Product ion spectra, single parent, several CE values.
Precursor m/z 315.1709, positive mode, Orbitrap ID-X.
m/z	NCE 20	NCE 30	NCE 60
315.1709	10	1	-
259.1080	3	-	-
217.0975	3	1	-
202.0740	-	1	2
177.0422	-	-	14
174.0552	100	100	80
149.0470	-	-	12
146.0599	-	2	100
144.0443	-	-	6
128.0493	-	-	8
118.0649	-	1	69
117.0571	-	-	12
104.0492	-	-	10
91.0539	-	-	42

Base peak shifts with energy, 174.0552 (C10H8NO2+) first, then 146.0599 (C9H8NO+) at the top of the ramp.
- Fragmented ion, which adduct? [M+H]+
- Propose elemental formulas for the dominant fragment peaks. 174.0552 C10H8NO2+, 146.0599 C9H8NO+, 118.0649 C8H8N+, 117.0571 C8H7N+, 91.0539 C7H7+
- Provide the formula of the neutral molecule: C18H22N2O3
- SMILES: COc1c(C(=O)N2CCOCC2CC2CC2)[nH]c2ccccc12
